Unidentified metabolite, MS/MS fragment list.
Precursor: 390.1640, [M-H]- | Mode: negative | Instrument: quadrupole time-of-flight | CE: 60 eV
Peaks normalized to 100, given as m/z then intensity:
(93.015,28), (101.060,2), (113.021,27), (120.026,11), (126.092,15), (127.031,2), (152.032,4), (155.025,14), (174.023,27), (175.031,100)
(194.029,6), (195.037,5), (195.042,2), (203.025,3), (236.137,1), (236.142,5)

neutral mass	391.1707
precursor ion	C20H22F2N3O3-
fragments	175.031 C9H4FN2O-, 174.023 C9H3FN2O-, 126.092 C7H12NO-, 113.021 C6H3F2-, 93.015 C6H2F-
formula	C20H23F2N3O3
rdbe	10
groups	amide; benzene ring; piperidine; aryl fluoride
smiles	CC(C)(C)C(=O)N1CCCC(C(=O)Nc2nc(-c3c(F)cccc3F)co2)C1
